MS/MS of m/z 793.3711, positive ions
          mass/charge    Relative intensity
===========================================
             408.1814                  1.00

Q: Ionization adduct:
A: [2M+Na]+
Q: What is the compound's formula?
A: C20H24FN5O2
Q: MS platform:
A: Bruker timsTOF Pro 2
Q: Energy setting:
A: 40 eV
Q: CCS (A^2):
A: 275.5
